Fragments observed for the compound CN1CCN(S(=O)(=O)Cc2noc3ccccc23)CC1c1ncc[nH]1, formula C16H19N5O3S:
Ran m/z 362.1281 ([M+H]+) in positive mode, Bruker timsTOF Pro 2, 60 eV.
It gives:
30-100%: [98.085 [C5H10N2+]]
5-30%: [83.061 [C4H7N2+]	69.045 [C3H5N2+]	97.077 [C5H9N2+]]
CCS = 179.0
